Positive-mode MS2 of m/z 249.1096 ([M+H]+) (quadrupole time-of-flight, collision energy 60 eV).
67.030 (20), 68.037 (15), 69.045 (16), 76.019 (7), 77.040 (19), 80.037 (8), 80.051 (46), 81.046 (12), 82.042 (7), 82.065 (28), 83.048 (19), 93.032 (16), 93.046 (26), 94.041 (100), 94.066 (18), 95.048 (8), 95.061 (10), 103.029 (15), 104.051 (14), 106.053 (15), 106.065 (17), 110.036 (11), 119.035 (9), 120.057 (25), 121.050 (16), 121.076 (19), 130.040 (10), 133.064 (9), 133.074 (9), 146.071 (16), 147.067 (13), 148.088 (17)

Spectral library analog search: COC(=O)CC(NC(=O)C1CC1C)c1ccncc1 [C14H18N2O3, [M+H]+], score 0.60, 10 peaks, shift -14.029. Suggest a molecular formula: C10H12N6O2. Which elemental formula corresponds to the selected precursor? C10H13N6O2+. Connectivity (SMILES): O=C(O)C1CCN(c2cncc3nnnn23)CC1.
